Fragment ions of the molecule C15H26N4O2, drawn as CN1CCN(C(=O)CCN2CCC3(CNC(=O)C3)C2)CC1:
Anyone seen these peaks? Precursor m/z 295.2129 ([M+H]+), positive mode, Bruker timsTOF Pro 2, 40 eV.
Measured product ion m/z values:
peakList = {153.1028: (100, "C8H13N2O+"), 110.0606: (56, "C6H8NO+"), 96.0816: (25, "C6H10N+"), 92.0501: (5, "C6H6N+"), 82.0658: (4, "C5H8N+"), 124.0764: (4, "C7H10NO+"), 155.1189: (2, "C8H15N2O+")}
CCS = 177.0
